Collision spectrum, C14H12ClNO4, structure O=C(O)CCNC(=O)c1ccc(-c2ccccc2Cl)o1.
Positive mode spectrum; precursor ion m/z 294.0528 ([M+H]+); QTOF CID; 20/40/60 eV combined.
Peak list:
# M/Z;INTENSITY
114.047;0.102
149.016;1.000
205.006;0.900
222.033;0.022
234.032;0.193
276.043;0.157
294.053;0.022
